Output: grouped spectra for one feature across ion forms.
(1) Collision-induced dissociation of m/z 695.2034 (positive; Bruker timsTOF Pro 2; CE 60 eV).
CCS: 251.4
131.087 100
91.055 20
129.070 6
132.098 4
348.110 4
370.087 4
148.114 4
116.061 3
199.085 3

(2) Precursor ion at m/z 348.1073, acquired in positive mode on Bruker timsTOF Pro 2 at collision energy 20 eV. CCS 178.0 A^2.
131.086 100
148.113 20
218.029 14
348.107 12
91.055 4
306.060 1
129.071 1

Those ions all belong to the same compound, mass 347.0981 from 695.2034 as [2M+H]+, 347.1000 from 348.1073 as [M+H]+.
{"formula": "C18H18FNO3S", "fragments": "from the [M+H]+ precursor, 218.029 C8H9FNO3S+; 131.086 C10H11+", "smiles": "O=C(CS(=O)(=O)c1ccccc1F)NC(c1ccccc1)C1CC1"}
